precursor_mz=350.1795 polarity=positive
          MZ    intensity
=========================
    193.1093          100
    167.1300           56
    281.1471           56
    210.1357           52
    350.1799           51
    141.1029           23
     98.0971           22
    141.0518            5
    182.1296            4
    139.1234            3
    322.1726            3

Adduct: [M+H]+
Formulas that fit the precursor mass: C17H21F2N5O (+2.3 ppm), C17H29F2NS2 (+3.7 ppm), C20H20FN5 (+5.6 ppm), C16H25F2NO5 (+6.1 ppm), C16H31NO3S2 (-6.6 ppm); 36 CHNOPSFCl formulas within 10 ppm
Predicted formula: C17H21F2N5O
Precursor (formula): C17H22F2N5O+
Groups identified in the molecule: urea; benzene ring; piperidine; aryl fluoride
Structural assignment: C1(Cn2ccnn2)CCCN(C(=O)NC(C)c2cccc(F)c2F)C1
MS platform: Bruker timsTOF Pro 2
Which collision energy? 20 eV
CCS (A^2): 179.6
